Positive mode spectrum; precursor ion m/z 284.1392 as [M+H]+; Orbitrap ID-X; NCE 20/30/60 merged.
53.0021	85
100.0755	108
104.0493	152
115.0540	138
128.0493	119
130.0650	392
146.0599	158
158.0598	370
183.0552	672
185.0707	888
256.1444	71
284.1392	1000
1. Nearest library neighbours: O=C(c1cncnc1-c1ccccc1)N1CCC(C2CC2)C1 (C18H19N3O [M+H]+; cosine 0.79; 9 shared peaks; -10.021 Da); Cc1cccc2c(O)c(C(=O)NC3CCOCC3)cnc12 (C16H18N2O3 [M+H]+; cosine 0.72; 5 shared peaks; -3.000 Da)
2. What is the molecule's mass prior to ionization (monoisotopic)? 283.1321
3. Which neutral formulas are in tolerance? C16H17N3O2 (-0.5 ppm), C8H21N5O4S (+1.8 ppm), C10H23Cl2N5 (-4.0 ppm); 12 CHNOPSFCl formulas within 5 ppm
4. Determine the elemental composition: C16H17N3O2
5. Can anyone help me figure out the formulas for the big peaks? 256.1444 C15H18N3O+, 185.0707 C11H9N2O+, 183.0552 C11H7N2O+, 100.0755 C5H10NO+, 53.0021 C3HO+
6. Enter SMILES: O1CCN(C(=O)c2cncnc2-c2ccccc2)CC1C
